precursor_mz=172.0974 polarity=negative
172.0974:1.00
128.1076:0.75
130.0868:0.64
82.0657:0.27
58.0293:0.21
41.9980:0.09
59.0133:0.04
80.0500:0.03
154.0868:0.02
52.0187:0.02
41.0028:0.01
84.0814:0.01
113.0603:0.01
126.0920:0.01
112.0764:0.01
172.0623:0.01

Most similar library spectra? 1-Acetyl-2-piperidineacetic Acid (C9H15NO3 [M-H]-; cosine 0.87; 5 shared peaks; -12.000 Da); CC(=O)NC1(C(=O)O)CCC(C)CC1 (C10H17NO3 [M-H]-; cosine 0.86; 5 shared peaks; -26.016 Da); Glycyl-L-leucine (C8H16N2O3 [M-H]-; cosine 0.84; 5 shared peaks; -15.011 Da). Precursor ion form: [M-H]-. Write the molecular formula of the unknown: C8H15NO3. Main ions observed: 130.0868 C6H12NO2-, 128.1076 C7H14NO-, 82.0657 C5H8N-, 80.0500 C5H6N-, 59.0133 C2H3O2-, 58.0293 C2H4NO-, 41.9980 CNO-. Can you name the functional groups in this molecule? carboxylic acid; amide. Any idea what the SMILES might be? CC(=O)NCCCCCC(=O)O. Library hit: 6-Acetamidohexanoic acid. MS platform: Orbitrap ID-X. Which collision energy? stepped or merged NCE 20/30/60.
